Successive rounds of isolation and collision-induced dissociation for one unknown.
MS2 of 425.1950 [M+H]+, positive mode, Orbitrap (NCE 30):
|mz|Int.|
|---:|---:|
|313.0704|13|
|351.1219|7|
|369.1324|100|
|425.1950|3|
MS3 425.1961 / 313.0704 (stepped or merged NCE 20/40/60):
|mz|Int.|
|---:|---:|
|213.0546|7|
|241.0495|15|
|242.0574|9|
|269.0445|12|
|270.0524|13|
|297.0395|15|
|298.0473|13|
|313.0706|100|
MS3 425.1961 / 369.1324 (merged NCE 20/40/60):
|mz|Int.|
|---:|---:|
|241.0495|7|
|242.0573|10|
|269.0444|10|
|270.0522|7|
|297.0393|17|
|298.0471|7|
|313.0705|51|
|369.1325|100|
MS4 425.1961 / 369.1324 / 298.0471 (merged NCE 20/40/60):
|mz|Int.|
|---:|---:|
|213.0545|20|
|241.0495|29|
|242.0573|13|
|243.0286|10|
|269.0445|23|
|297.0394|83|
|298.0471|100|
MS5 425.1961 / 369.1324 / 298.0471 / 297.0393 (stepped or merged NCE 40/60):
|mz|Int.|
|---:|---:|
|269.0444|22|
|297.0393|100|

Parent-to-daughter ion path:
C25H29O6+, minus C8H16 gives C17H13O6+
C25H29O6+, minus C4H8 gives C21H21O6+, minus C5H11 gives C16H10O6+, minus H gives C16H9O6+
1. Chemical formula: C25H28O6
2. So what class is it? Organoheterocyclic compounds > Benzopyrans
3. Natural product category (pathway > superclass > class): Shikimates and Phenylpropanoids > Xanthones > Plant xanthones
4. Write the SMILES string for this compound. CC(C)=CCc1c(O)cc2oc3cc(OC)c(OC)c(CC=C(C)C)c3c(=O)c2c1O
5. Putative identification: Cowaxanthone B
